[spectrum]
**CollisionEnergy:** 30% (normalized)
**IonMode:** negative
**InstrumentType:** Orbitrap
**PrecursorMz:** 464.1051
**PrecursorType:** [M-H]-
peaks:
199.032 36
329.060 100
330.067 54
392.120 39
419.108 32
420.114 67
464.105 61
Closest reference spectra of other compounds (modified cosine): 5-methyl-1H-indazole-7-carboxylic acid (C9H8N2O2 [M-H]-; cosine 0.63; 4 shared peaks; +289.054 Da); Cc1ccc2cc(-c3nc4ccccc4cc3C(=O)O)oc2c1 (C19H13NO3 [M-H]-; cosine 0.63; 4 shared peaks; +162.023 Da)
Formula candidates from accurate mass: C12H26ClFN7O5PS (-0.5 ppm), C29H20ClNO3 (-1.7 ppm), C20H22ClFN5O3P (-1.9 ppm), C14H26ClF6N3OS2 (+3.0 ppm); 168 CHNOPSFCl formulas within 5 ppm
Elemental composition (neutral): C29H20ClNO3
What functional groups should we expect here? carboxylic acid; lactam; benzene ring; aryl chloride
Compound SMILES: c1cc(Cl)ccc1C(=C1C(=O)N(Cc2cccc(C(=O)O)c2)c2ccccc21)c1ccccc1
